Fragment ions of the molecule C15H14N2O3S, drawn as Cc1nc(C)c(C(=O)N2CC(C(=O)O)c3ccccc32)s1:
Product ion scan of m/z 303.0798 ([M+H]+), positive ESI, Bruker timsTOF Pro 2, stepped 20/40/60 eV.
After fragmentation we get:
{70.995 : 11 / 112.022 : 8 [C5H6NS+] / 113.030 : 10 [C5H7NS+] / 114.037 : 5 [C5H8NS+] / 116.050 : 7 [C8H6N+] / 118.066 : 17 [C8H8N+] / 140.017 : 25 [C6H6NOS+] / 303.080 : 100 [C15H15N2O3S+]}
